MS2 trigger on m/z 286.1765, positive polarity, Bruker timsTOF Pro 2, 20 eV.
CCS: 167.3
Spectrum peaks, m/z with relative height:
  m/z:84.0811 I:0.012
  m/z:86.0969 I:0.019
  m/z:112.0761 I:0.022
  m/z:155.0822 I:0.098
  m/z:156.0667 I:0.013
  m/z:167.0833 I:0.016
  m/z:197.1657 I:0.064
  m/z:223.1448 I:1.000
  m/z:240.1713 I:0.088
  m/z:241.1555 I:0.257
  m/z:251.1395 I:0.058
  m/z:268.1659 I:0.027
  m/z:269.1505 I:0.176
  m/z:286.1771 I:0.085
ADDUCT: [M+H]+
PRECURSOR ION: C13H24N3O4+
FRAGMENTS: 269.1505 C13H21N2O4+; 241.1555 C12H21N2O3+; 223.1448 C12H19N2O2+
NEUTRAL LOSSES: H3N (ammonia) to 269.1505; CH3NO (formamide (or NH3 + CO)) to 241.1555
FORMULA: C13H23N3O4
RDBE: 4
GROUPS: carboxylic acid, amide, urea, piperidine
SMILES: O=C(N)N1CCCC(C(=O)NC(C(=O)O)C(C)CC)C1
